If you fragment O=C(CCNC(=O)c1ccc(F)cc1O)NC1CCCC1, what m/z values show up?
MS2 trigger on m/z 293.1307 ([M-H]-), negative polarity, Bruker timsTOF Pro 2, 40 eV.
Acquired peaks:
>30% at m/z 111.0257 [C6H4FO-]; 136.0207 [C7H3FNO-]; 154.0311 [C7H5FNO2-].
5-30% at m/z 109.0103 [C6H2FO-].
CCS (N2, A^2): 166.5
